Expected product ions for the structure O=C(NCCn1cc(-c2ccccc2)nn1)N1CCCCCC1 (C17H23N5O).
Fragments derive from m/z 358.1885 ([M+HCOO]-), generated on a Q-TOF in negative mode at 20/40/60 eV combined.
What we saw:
Big peaks, above 30% of base peak: m/z 116.0497 144.0570 312.1830
Mid-size peaks, 5-30%: m/z 117.0440
Small peaks, below 5%: m/z 162.1004 284.1769 285.1757 313.1904
Collision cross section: 186.7
